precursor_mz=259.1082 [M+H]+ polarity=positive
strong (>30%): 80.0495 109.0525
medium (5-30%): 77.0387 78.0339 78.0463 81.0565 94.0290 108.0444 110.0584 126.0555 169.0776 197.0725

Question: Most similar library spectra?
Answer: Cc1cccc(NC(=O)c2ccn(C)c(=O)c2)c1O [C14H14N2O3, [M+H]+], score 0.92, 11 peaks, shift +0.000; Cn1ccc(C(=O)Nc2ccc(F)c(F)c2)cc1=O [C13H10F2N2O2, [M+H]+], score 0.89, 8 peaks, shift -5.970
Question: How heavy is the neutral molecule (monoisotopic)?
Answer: 258.1004
Question: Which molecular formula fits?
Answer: C14H14N2O3
Question: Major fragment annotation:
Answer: 109.0525 C6H7NO+, 108.0444 C6H6NO+, 80.0495 C5H6N+, 78.0339 C5H4N+, 77.0387 C6H5+
Question: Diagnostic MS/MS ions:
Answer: 77.0387 = phenyl
Question: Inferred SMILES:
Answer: c1c(C)ccc(O)c1NC(=O)c1ccn(C)c(=O)c1
Question: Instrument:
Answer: Bruker timsTOF Pro 2
Question: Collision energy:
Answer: 60 eV
Question: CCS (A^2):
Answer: 163.6
